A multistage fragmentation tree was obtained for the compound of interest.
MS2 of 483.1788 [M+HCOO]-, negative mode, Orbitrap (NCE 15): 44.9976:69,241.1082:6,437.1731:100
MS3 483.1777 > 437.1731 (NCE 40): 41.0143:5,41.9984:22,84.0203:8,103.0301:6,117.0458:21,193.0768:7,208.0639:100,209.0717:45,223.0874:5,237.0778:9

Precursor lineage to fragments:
C26H23N6O4- -(CH2O2)-> C25H21N6O2-
Formula	C25H22N6O2
Smiles	c1cccc(OC)c1-n1nnc(C(=O)NCCc2c[nH]c3ccccc23)c1-c1ccccn1
